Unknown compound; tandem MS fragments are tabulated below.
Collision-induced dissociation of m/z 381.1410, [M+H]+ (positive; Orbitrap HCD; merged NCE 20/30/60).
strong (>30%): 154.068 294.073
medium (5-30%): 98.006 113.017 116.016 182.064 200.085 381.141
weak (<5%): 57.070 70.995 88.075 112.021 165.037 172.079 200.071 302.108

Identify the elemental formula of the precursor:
C17H25N4O2S2+
Assign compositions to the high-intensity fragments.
294.073 C13H16N3OS2+, 154.068 C8H12NS+, 113.017 C4H5N2S+
What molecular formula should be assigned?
C17H24N4O2S2
Compute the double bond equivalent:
8
SMILES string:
CC(C)(C)c1nc(CC(=O)Nc2nc(CN3CCOCC3)cs2)cs1
